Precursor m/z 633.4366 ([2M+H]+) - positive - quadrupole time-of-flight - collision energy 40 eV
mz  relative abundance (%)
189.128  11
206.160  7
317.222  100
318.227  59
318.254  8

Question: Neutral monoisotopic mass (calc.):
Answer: 316.2151
Question: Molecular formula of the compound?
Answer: C19H28N2O2
Question: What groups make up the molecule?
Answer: amide; primary amine; benzene ring
Question: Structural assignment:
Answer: C1CC(N)C(C(=O)NCC2(c3ccccc3C)CCOCC2)C1
